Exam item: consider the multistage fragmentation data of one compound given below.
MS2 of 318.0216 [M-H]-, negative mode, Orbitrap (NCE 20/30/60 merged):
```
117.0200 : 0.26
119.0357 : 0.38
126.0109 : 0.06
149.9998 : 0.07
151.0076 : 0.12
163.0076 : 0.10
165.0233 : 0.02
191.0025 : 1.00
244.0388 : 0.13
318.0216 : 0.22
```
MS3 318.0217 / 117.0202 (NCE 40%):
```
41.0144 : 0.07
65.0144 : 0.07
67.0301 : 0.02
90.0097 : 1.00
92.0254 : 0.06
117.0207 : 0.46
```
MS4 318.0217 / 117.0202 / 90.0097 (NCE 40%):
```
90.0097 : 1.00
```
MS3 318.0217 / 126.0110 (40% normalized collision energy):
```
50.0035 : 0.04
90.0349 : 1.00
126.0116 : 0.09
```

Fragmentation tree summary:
C13H9ClN5OS-, minus C8H8ClNOS gives C5HN4-, minus CHN gives C4N3-
C13H9ClN5OS-, minus C7H4N4OS gives C6H5ClN-
Question: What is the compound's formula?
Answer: C13H10ClN5OS
Question: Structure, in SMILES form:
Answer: O=C(CSc1ncnc2nc[nH]c12)Nc1ccccc1Cl
